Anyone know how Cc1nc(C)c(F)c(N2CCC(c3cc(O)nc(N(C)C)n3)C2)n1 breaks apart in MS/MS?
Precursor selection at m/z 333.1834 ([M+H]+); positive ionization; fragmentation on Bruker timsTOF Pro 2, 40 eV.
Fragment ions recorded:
246.1048[100]; 192.1137[97]; 122.0606[92]; 288.1265[88]; 154.0780[81]; 180.1135[78]; 218.1095[75]; 333.1846[50]
CCS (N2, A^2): 179.6
